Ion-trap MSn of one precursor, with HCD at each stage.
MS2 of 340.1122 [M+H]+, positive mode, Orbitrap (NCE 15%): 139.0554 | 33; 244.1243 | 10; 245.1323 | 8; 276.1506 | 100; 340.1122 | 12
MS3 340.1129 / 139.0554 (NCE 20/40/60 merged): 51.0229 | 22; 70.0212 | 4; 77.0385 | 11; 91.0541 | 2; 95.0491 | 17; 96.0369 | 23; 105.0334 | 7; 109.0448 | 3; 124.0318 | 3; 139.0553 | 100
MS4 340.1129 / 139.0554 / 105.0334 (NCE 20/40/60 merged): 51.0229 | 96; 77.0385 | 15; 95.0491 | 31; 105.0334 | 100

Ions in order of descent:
C15H19FN3O3S+, minus C7H11N3O2S gives C8H8FO+, minus CH3F gives C7H5O+
Suggest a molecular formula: C15H18FN3O3S
In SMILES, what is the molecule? COc1ccc(CS(=O)(=O)c2nnc3n2CCCCC3)cc1F
